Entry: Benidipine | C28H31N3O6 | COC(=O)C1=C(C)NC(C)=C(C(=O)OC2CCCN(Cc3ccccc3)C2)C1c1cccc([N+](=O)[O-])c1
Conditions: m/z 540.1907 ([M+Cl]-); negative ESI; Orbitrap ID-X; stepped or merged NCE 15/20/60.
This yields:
Major (>30%) at m/z 504.212 [C28H30N3O6-], 45.993 [NO2-], 92.026.
Moderate (5-30%) at m/z 122.024, 108.021, 164.071, 224.070, 95.013.
